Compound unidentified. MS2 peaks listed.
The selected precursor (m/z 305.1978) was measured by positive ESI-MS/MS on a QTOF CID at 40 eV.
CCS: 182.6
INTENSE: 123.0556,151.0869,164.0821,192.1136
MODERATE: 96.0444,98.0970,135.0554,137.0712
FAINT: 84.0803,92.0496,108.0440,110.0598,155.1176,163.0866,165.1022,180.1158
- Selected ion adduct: [M+H]+
- Give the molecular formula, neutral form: C16H24N4O2
- Canonical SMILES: CCOc1ncnc2c1CN(CC(=O)NC1CCCC1)CC2
- Compound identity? N-cyclopentyl-2-{4-ethoxy-5H,6H,7H,8H-pyrido[4,3-d]pyrimidin-6-yl}acetamide
